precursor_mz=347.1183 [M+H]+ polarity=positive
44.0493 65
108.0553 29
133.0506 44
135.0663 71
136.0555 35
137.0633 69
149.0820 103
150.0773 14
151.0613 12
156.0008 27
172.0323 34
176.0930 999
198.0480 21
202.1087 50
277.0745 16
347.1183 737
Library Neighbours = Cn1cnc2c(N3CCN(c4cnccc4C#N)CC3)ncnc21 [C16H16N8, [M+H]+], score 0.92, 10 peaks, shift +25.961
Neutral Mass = 346.1109
Candidate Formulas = C16H16ClFN6 (+0.4 ppm), C14H25Cl2FO4 (-1.1 ppm), C16H18N4O3S (+3.1 ppm), C23H19ClO (-4.1 ppm); 46 CHNOPSFCl formulas within 5 ppm
Formula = C16H16ClFN6
Precursor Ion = C16H17ClFN6+
Fragments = 176.0930 C8H10N5+, 135.0663 C6H7N4+, 44.0493 C2H6N+
Rdbe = 11
Groups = aniline nitrogen; benzene ring; piperazine; imidazole; pyrimidine; aryl fluoride; aryl chloride
Smiles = Cn1cnc2c(N3CCN(c4ccc(F)c(Cl)c4)CC3)ncnc21
Instrument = Orbitrap ID-X
Collision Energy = NCE 20/45/60 merged
